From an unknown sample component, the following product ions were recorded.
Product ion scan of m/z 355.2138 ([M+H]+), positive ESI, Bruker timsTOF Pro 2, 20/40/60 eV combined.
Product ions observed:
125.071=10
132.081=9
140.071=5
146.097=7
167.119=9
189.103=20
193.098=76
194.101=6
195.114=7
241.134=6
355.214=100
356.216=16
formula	C20H26N4O2
smiles	CCn1ccnc1C1OCCC1C(=O)N1CCN(C)c2ccccc2C1
